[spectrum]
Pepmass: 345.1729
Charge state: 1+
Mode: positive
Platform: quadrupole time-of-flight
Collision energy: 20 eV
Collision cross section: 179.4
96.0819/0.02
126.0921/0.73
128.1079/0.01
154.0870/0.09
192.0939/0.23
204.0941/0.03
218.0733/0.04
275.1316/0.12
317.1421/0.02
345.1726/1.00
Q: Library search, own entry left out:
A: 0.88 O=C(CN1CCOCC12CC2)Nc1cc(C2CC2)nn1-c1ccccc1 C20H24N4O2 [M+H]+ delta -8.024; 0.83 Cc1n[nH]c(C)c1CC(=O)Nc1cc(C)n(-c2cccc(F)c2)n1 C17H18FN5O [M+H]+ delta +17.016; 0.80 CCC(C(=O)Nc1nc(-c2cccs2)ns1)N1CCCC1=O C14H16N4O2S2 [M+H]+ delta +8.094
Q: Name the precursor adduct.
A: [M+H]+
Q: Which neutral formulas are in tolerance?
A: C19H25N2O2P (+0.8 ppm), C15H22F2N4O3 (-1.1 ppm), C18H21FN4O2 (+2.2 ppm), C18H29FOS2 (+3.6 ppm), C14H27ClF2N2O3 (-6.4 ppm); 54 CHNOPSFCl formulas within 10 ppm
Q: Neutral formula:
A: C18H21FN4O2
Q: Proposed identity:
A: N-[1-(4-fluorophenyl)-3-methyl-1H-pyrazol-5-yl]-2-{7-oxa-4-azaspiro[2.5]octan-4-yl}acetamide
Q: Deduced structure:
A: n1(-c2ccc(F)cc2)nc(C)cc1NC(=O)CN1CCOCC12CC2
